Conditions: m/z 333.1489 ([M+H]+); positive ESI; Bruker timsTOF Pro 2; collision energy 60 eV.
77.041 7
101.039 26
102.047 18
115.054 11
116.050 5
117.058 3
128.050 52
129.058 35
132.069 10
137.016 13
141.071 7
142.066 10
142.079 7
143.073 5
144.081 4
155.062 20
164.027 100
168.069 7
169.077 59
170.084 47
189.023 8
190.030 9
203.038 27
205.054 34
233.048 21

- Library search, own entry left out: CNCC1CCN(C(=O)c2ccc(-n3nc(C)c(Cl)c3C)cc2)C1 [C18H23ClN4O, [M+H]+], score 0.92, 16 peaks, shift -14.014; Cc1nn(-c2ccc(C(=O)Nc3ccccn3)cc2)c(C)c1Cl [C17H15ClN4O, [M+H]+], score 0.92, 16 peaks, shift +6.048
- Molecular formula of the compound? C17H21ClN4O
- Structure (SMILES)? c1cc(C(=O)N2CCC(CN)C2)ccc1-n1nc(C)c(Cl)c1C
